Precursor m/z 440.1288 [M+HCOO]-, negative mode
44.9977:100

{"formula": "C21H21N3O3S", "precursor_ion": "C22H22N3O5S-", "smiles": "O=C1NCCCn2cc(S(=O)(=O)N(Cc3ccccc3)c3ccccc3)cc21", "name": "N-BENZYL-1-OXO-N-PHENYL-1H,2H,3H,4H,5H-PYRROLO[1,2-A][1,4]DIAZEPINE-8-SULFONAMIDE", "instrument": "Orbitrap ID-X", "collision_energy": "NCE 20%"}
